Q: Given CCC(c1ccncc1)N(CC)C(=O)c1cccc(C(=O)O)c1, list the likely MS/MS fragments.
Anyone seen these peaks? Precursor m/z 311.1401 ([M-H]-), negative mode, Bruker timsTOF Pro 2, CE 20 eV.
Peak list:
160.064 11 C9H8N2O-
161.071 10 C9H9N2O-
182.061 4
189.103 65 C11H13N2O-
238.111 6 C15H14N2O-
267.151 48 C17H19N2O-
311.141 100 C18H19N2O3-
Collision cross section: 178.9
